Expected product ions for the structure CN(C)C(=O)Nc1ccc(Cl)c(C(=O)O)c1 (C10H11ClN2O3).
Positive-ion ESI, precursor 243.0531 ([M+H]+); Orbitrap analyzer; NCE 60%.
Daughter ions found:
m/z (Th) | 179.986 | 169.999 | 142.004 | 123.994 | 106.028 | 98.999 | 72.044 | 56.013 | 46.065
int | 5 | 4 | 5 | 56 | 2 | 3 | 100 | 2 | 29
